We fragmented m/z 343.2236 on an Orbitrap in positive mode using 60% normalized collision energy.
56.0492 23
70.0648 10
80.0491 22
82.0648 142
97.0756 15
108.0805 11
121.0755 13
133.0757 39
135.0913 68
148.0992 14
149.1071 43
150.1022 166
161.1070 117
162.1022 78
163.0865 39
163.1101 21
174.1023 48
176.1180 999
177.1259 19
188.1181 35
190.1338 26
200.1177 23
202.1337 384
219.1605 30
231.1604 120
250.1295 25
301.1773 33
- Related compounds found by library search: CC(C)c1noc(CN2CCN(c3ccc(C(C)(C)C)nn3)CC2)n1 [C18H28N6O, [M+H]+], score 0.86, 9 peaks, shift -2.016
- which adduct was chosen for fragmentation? [M+H]+
- What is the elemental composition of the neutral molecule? C18H26N6O
- Assigned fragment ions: 202.1337 C12H16N3+; 176.1180 C10H14N3+; 150.1022 C8H12N3+
- Substructures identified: tertiary amine, piperazine, pyrimidine
- Structure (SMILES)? Cc1nc2c(c(N3CCN(Cc4nc(C(C)C)no4)CC3)n1)CCC2
